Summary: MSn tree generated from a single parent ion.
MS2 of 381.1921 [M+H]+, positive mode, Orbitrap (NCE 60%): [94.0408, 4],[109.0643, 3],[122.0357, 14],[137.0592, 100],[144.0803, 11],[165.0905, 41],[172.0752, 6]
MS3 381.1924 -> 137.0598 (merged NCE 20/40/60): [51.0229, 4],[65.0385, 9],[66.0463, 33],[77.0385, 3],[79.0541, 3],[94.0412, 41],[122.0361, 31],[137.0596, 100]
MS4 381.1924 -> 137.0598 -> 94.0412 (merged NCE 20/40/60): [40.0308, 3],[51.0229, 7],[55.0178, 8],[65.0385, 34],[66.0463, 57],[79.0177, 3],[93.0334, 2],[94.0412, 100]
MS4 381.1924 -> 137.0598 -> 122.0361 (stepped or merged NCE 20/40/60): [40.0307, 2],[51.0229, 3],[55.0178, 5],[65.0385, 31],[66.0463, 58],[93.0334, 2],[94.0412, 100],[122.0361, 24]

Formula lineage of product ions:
C21H25N4O3+ -(C13H16N4O)-> C8H9O2+ -(C2H3O)-> C6H6O+
C21H25N4O3+ -(C13H16N4O)-> C8H9O2+ -(CH3)-> C7H6O2+
Q: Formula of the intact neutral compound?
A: C21H24N4O3
Q: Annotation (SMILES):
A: COc1ccc(CNC(=O)c2cn(-c3ccc(C)c(C)c3)nn2)cc1OCC
